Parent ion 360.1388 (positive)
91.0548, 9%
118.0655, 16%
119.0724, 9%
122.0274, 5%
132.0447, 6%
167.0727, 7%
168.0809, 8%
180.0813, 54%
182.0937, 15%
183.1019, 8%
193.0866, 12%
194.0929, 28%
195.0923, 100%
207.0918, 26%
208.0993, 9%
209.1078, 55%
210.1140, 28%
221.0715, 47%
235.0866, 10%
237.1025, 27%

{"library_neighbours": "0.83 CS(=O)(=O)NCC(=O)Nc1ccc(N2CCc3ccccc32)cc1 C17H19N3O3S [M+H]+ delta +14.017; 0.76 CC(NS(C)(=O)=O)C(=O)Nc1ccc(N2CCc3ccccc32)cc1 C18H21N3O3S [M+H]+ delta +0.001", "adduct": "[M+H]+", "candidate_formulas": "C18H21N3O3S (+3.2 ppm), C16H18FN7S (-3.7 ppm), C16H23FNO5P (+4.8 ppm); 77 CHNOPSFCl formulas within 10 ppm", "formula": "C18H21N3O3S", "precursor_ion": "C18H22N3O3S+", "diagnostic_ions": "91.0548 = benzyl/tropylium", "groups": "amide; aniline nitrogen; sulfonamide; benzene ring", "smiles": "C(=O)(CN(C)S(C)(=O)=O)Nc1ccc(N2CCc3ccccc32)cc1", "instrument": "Bruker timsTOF Pro 2", "collision_energy": "60 eV", "ccs": "191.4"}
